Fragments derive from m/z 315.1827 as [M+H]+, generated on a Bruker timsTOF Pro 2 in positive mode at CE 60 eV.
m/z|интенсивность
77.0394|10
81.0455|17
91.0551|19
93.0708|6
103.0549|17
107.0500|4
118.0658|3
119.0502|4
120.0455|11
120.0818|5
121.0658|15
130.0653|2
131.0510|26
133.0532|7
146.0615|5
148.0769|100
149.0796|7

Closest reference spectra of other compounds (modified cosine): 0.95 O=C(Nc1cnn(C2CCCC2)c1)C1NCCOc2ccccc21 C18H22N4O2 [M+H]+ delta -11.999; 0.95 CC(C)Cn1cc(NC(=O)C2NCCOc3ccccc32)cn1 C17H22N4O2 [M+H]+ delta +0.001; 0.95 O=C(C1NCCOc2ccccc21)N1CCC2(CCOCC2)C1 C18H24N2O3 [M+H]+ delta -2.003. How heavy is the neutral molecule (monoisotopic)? 314.1743. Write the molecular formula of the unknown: C17H22N4O2. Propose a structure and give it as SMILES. CC(C)n1ccc(CNC(=O)C2NCCOc3ccccc32)n1.
